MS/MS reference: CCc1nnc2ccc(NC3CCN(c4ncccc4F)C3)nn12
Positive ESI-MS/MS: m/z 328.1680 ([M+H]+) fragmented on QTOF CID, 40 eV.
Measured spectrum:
strong (>30%): 164.0936 165.0825 328.1698
medium (5-30%): 96.0264 113.0515 121.0498 125.0518 135.0810 136.0556 139.0667 145.0748 148.0731 149.0820 163.0392 163.0651 176.0937 184.0776 190.0798 204.1250 216.1239
CCS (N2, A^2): 179.1
